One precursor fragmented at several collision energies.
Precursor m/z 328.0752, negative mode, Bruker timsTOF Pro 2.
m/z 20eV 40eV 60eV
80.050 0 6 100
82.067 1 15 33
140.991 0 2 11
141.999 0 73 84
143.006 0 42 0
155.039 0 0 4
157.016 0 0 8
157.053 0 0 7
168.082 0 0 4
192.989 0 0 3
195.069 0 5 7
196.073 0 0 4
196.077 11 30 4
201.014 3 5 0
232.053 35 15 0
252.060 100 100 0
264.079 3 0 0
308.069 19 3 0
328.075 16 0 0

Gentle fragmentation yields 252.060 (C13H12ClFNO-) as the main ion, while stronger fragmentation makes 80.050 (C5H6N-) the main ion.
1. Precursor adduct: [M-H]-
2. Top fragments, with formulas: 308.069 C15H15ClNO4-; 252.060 C13H12ClFNO-; 232.053 C13H11ClNO-; 143.006 C7H5ClF-; 141.999 C7H4ClF-; 140.991 C7H3ClF-; 82.067 C5H8N-; 80.050 C5H6N-
3. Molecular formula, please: C15H17ClFNO4
4. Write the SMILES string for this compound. OC(=O)C1(COC)CCCN1C(=O)c1ccc(C)c(Cl)c1F
5. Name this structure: 1-(3-chloro-2-fluoro-4-methylbenzoyl)-2-(methoxymethyl)pyrrolidine-2-carboxylic acid
